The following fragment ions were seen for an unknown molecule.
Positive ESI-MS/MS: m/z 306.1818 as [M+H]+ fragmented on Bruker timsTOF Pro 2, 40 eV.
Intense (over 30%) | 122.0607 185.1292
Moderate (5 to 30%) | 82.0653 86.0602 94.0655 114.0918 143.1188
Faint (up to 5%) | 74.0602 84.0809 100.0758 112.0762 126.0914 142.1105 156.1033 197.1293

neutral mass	305.1739
precursor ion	C16H24N3O3+
fragments	185.1292 C9H17N2O2+; 143.1188 C7H15N2O+; 122.0607 C7H8NO+; 114.0918 C6H12NO+; 94.0655 C6H8N+; 86.0602 C4H8NO+; 84.0809 C5H10N+; 82.0653 C5H8N+
diagnostic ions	100.0758 = methylene-morpholinium, 84.0809 = tetrahydropyridinium (piperidine type)
formula	C16H23N3O3
rdbe	7
groups	amide, phenol, tertiary amine, pyridine, piperidine, morpholine
name	1-{6-[(3-hydroxy-6-methylpyridin-2-yl)methyl]-octahydro-2H-pyrido[4,3-b][1,4]oxazin-4-yl}ethan-1-one
smiles	CC(=O)N1CCOC2CCN(Cc3nc(C)ccc3O)CC21
